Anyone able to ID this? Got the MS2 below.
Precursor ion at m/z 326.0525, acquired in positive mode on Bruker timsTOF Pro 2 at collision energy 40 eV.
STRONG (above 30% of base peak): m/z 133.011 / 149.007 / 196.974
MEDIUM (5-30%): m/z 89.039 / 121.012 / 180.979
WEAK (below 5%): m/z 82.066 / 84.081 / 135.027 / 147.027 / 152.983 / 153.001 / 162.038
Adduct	[M+H]+
Neutral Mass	325.0442
Precursor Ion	C14H16NO4S2+
Fragments	196.974 C8H5O2S2+; 180.979 C8H5OS2+; 133.011 C8H5S+
Formula	C14H15NO4S2
Rdbe	8
Groups	carboxylic acid, sulfonamide, benzene ring, thiophene
Name	1-(1-benzothiophene-3-sulfonyl)-3,3-dimethylazetidine-2-carboxylic acid
Smiles	CC1(C)CN(S(=O)(=O)c2csc3ccccc23)C1C(=O)O
